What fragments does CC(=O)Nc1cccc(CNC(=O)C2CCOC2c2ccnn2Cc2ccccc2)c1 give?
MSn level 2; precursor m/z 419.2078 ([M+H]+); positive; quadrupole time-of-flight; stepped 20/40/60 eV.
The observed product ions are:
LARGE (above 30% of base peak): 91.0552 229.1343 419.2082
MEDIUM (5-30%): 106.0660 121.0769 137.0718 139.0875 148.0765 196.1130 211.1238 238.1237 255.1134
SMALL (below 5%): 81.0461 95.0247 119.0615 169.0770 179.0866 199.1237 261.1241
CCS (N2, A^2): 194.3
